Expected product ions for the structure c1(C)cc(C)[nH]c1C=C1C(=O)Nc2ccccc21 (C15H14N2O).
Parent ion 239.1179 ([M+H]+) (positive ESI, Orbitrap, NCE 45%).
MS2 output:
strong (>30%): 224.0949 [C14H12N2O+]
medium (5-30%): 94.0649 [C6H8N+] 107.0728 [C7H9N+] 196.0997 [C13H12N2+] 204.0812 [C15H10N+] 206.0842 [C14H10N2+] 223.0871 [C14H11N2O+] 239.1182 [C15H15N2O+]
